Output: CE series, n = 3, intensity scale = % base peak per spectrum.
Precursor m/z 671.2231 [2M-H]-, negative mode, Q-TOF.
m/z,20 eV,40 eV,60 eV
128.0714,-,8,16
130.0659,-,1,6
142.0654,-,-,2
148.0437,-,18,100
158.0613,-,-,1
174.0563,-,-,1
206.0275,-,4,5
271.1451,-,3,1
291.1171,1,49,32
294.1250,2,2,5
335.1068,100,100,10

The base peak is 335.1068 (C16H19N2O4S-) when the collision energy is low and 148.0437 (C5H10NO2S-) when it is high.
Fragments	335.1068 C16H19N2O4S-; 291.1171 C15H19N2O2S-; 148.0437 C5H10NO2S-; 128.0714 C6H10NO2-
Formula	C16H20N2O4S
Smiles	Cc1cc(C#N)cc(C)c1CS(=O)(=O)N1CCCC(C(=O)O)C1
